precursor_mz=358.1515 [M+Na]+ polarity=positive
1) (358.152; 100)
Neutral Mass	335.1634
Formula	C20H21N3O2
Rdbe	12
Instrument	Orbitrap ID-X
Collision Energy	20% (normalized)
